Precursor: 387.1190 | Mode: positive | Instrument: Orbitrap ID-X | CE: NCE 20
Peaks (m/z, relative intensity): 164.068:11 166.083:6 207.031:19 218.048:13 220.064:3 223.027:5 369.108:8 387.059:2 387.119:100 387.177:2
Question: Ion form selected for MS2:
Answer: [M+H]+
Question: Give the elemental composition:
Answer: C17H18ClF3N4O
Question: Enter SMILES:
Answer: O=C(NCC1CCN(CC(F)(F)F)C1)c1cc(-c2ccccc2Cl)n[nH]1
